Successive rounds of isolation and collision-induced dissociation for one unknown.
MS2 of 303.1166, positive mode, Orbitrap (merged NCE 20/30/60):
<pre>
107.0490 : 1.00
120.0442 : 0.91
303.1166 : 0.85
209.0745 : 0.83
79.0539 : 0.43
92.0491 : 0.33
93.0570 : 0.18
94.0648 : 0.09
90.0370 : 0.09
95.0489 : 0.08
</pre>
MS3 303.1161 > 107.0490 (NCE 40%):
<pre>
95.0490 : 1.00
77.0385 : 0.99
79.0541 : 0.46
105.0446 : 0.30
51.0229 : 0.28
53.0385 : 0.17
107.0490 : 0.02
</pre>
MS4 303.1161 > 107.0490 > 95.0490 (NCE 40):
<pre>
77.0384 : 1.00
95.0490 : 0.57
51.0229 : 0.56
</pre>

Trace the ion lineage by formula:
C16H19N2O2S+ -(C9H12N2OS)-> C7H7O+ -(C)-> C6H7O+
{"adduct": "[M+H]+", "formula": "C16H18N2O2S", "smiles": "c1(CC(=O)N2CCSC(c3ccco3)CC2)cccnc1"}
